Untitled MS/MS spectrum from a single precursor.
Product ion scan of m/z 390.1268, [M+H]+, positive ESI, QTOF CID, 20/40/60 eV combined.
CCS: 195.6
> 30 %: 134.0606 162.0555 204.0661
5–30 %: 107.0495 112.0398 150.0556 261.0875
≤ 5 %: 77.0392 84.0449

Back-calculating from [M+H]+, 390.1268 - 1.0073 yields a neutral mass of 389.1195 Da.
Formula: C19H17F2N3O4, +2.1 ppm, RDBE 12 (one of 129 candidates at 10 ppm).
Sub-formulas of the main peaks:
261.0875 C13H13N2O4+, loss of C6H5F2N
112.0398 C5H6NO2+, loss of C14H12F2N2O2
107.0495 C7H7O+, loss of C12H11F2N3O3
84.0449 C4H6NO+, loss of C15H12F2N2O3
Fragment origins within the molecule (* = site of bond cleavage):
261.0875 *C(=O)CNC(=O)CCN1C(=O)COc2ccccc21
112.0398 *CCC(=O)NCC(*)=O
107.0495 *COc1ccccc1*
84.0449 *CCC(=O)NC*
The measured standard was N-{[(3,4-difluorophenyl)carbamoyl]methyl}-3-(3-oxo-3,4-dihydro-2H-1,4-benzoxazin-4-yl)propanamide (C19H17F2N3O4), SMILES O=C(CCN1C(=O)COc2ccccc21)NCC(=O)Nc1ccc(F)c(F)c1.
